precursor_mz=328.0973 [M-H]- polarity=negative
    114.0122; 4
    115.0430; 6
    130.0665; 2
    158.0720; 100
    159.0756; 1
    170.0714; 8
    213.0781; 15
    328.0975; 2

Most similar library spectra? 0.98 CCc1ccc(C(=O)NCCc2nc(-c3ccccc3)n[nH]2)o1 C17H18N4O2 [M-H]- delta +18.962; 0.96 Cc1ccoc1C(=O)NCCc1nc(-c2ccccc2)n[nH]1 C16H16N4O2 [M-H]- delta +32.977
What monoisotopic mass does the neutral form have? 329.1043
Candidate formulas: C16H16ClN5O (+0.7 ppm), C11H21F2N3O2S2 (+0.8 ppm), C12H17FN5O3P (-2.2 ppm), C11H13F6N5 (-8.9 ppm); 62 CHNOPSFCl formulas within 10 ppm
Which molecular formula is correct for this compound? C16H16ClN5O
Which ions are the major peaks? 213.0781 C11H9N4O-, 170.0714 C10H8N3-, 158.0720 C9H8N3-
Identify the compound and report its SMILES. Cn1cc(Cl)cc1C(=O)NCCc1nc(-c2ccccc2)n[nH]1
Which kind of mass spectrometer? Bruker timsTOF Pro 2
Collision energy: 40 eV
Collision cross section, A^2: 191.0
